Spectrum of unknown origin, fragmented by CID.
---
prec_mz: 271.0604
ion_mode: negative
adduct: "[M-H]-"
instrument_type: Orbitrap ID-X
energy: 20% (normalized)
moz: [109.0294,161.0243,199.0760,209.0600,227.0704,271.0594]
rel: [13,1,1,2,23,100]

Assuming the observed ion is [M-H]-, M is 271.0604 + 1.0073 = 272.0677 Da.
17 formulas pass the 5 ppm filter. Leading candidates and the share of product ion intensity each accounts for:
C10H13ClN4O3 +0.2 ppm, 97%
C9H13N4O4P +0.9 ppm, 97%
C13H14F2O2S -2.1 ppm, 95%
C15H12O5 -2.9 ppm, 100%
C7H14ClFN4O4 -4.0 ppm, 68%
The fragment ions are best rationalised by C15H12O5 (delta -2.9 ppm, RDBE 10).
Interpretation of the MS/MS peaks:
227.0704 C14H11O3-, loss of carbon dioxide (CO2)
109.0294 C6H5O2-, loss of C9H6O3
Cleavage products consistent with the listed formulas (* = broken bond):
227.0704 *c1cc(C)cc(O)c1C(*)c1c(O)cccc1O
109.0294 *c1c(O)cccc1O
Q: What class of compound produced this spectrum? Organoheterocyclic compounds > Benzofurans > Benzofuranones
The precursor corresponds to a C15H12O5 species with structure Cc1cc(O)c2c(c1)C(=O)OC2c1c(O)cccc1O.
